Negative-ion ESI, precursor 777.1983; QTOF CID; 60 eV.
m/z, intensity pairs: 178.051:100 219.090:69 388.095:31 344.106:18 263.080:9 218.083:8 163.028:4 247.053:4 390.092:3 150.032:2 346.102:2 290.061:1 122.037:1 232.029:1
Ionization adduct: [2M-H]-
Proposed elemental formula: C20H20ClNO5
Top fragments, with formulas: 388.095 C20H19ClNO5-, 344.106 C19H19ClNO3-, 178.051 C9H8NO3-
double_bond_equivalents: 11
Which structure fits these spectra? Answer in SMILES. COc1cc(C(=O)N2CCC(C(=O)O)C2)ccc1OCc1ccc(Cl)cc1
